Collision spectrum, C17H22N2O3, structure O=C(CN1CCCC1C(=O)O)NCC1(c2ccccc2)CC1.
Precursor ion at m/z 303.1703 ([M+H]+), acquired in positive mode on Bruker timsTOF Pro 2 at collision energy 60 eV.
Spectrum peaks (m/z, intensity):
Big peaks (over 30%):
70.066,82.066,91.055,100.076,103.055
Mid-size peaks (5 to 30%):
77.039,115.055,116.062,128.069,131.086
Small peaks (up to 5%):
80.050,84.081,117.058,127.055
CCS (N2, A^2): 173.3
